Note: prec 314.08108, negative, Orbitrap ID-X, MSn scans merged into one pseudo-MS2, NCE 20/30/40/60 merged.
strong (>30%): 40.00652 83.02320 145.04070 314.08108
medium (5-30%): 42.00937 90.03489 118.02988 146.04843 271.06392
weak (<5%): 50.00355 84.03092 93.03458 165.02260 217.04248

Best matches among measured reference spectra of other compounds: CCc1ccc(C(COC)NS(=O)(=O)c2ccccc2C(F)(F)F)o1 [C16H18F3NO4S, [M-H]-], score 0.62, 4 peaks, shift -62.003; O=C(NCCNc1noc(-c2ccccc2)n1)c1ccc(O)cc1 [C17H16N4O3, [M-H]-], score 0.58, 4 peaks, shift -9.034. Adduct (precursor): [M-H]-. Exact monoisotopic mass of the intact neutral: 315.0887. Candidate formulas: C15H14ClN5O (-1.1 ppm), C9H15F2N3O7 (+1.7 ppm), C12H14F5NO3 (-3.3 ppm); 28 CHNOPSFCl formulas within 5 ppm. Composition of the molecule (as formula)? C15H14ClN5O. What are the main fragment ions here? 118.02988 C7H4NO-, 90.03489 C6H4N-, 84.03092 CH2N5-, 83.02320 CHN5-. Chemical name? N-[[4-[(4-chlorophenyl)methoxy]phenyl]methyl]-2H-tetrazol-5-amine. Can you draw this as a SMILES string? Clc1ccc(COc2ccc(CNc3nn[nH]n3)cc2)cc1.
